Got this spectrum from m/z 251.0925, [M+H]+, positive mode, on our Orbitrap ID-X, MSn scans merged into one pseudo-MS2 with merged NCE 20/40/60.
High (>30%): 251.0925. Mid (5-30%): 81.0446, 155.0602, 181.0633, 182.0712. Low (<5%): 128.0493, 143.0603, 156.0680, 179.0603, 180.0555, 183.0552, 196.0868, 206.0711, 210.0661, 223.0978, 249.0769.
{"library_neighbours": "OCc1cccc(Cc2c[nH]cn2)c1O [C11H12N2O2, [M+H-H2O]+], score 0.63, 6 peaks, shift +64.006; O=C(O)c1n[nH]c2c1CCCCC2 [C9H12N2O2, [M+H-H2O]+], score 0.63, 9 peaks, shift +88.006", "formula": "C14H10N4O", "fragments": "206.0711 C13H8N3+; 182.0712 C11H8N3+; 181.0633 C11H7N3+", "smiles": "c1cc(-c2cc(C#N)c(=O)[nH]c2C)cn2ccnc12", "name": "Olprinone"}
